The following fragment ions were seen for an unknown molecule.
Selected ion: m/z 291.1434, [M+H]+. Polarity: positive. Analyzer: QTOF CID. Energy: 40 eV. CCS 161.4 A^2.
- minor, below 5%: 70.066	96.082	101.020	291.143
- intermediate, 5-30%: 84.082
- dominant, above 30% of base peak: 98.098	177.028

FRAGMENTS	177.028 C6H4F3N2O+, 98.098 C6H12N+, 84.082 C5H10N+
FORMULA	C12H17F3N4O
GROUPS	amide; tertiary amine; pyrrolidine; pyrazole; trifluoromethyl
SMILES	c1(C(=O)NCC2CCCN2C)cn(C)nc1C(F)(F)F
